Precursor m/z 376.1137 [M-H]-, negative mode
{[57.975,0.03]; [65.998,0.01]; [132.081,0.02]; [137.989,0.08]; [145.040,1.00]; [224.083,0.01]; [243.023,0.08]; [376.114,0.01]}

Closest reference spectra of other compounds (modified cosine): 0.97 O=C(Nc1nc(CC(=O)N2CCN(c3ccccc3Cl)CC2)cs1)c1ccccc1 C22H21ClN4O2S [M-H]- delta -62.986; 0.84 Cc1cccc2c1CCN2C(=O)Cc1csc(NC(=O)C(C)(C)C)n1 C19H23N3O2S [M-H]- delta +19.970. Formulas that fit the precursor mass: C17H22ClF2NO4 (+1.2 ppm), C12H26Cl2FN5OS (-2.5 ppm), C21H19N3O2S (+3.1 ppm), C17H19N3O7 (-3.5 ppm); 58 CHNOPSFCl formulas within 5 ppm. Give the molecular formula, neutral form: C21H19N3O2S. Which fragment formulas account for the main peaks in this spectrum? 243.023 C12H7N2O2S-; 137.989 C5H2N2OS-. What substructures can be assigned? amide, benzene ring, thiazole. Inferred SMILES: O=C(Nc1nc(CC(=O)N2CCCc3ccccc32)cs1)c1ccccc1. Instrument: Orbitrap ID-X. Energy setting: NCE 60%.
